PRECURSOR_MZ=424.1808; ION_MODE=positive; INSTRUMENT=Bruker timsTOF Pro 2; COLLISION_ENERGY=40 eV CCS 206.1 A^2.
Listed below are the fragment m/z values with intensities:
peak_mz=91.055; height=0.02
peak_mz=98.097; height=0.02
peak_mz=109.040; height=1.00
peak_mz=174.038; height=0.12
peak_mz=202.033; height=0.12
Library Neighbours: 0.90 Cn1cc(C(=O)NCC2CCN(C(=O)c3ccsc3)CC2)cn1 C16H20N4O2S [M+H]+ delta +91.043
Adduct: [M+H]+
Candidate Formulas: C22H25N5O2S (+1.5 ppm), C16H23FN9O2P (+9.2 ppm), C12H27F2N5O9 (-9.8 ppm); 147 CHNOPSFCl formulas within 10 ppm
Formula: C22H25N5O2S
Diagnostic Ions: 91.055 = benzyl/tropylium
Smiles: Cn1cc(C(=O)NCC2CCN(C(=O)c3cnc(Cc4ccccc4)s3)CC2)cn1
